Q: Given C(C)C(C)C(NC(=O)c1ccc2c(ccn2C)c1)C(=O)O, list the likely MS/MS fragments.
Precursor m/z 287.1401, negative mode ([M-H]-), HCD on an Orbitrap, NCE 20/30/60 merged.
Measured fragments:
130.0651:7[C9H8N-] 243.1484:51[C15H19N2O-] 287.1380:100[C16H19N2O3-]
